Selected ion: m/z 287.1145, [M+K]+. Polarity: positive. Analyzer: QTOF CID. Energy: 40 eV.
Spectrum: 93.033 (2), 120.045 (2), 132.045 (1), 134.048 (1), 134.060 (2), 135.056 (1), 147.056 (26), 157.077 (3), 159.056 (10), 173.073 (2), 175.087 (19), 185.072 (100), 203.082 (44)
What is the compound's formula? C14H20N2O2. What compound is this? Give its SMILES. COc1cccc(CCNC(=O)C2(N)CCC2)c1.
